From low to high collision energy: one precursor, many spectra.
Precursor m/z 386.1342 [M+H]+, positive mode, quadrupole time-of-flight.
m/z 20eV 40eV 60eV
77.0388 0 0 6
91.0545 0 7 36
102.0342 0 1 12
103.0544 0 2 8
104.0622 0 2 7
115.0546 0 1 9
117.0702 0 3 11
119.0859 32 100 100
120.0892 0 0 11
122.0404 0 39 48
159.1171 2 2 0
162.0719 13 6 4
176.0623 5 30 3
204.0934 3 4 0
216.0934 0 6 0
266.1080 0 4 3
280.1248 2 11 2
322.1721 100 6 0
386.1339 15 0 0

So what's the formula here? C20H20FN3O2S. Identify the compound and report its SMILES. c1(-c2nnc(S(=O)(=O)Cc3cc(C)ccc3C)n2C2CC2)ccccc1F. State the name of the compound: 4-cyclopropyl-3-[(2,5-dimethylphenyl)methanesulfonyl]-5-(2-fluorophenyl)-4H-1,2,4-triazole.
